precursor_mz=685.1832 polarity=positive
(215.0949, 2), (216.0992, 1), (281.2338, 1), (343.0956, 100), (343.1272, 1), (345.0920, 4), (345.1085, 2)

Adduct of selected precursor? [2M+H]+
Formula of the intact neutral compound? C17H15ClN4O2
Elemental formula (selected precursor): C34H31Cl2N8O4+
Key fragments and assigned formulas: 343.0956 C17H16ClN4O2+
Detected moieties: amide, benzene ring, aryl chloride
Compound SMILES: n1(C)cnnc1-c1cccc(NC(=O)COc2ccccc2Cl)c1
Instrument: Bruker timsTOF Pro 2
Energy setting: 40 eV
CCS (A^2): 248.3
